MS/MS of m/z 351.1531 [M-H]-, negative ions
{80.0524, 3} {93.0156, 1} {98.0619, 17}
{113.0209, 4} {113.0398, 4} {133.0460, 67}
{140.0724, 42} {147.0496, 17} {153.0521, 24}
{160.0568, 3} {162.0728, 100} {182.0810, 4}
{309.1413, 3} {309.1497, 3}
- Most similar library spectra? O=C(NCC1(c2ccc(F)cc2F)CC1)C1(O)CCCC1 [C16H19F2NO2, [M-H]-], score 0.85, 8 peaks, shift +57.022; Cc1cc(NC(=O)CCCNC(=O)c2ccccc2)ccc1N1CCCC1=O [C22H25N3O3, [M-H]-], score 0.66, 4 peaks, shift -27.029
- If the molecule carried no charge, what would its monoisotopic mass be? 352.1598
- Possible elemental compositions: C18H22F2N2O3 (+1.5 ppm), C15H27Cl2FN4 (+2.0 ppm), C13H22F6N2O2 (+5.2 ppm), C13H20F4N6O (-8.8 ppm); 57 CHNOPSFCl formulas within 10 ppm
- Best-fit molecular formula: C18H22F2N2O3
- Peak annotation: 182.0810 C9H12NO3-, 162.0728 C10H9FN-, 153.0521 C9H7F2-, 133.0460 C9H6F-, 113.0398 C9H5-, 113.0209 C6H3F2-, 98.0619 C5H8NO-
- 2D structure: CC(=O)N1CCCC(O)(C(=O)NCC2(c3ccc(F)cc3F)CC2)C1
- Which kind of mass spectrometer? Bruker timsTOF Pro 2
- CE: 40 eV
- Collision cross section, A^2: 183.0
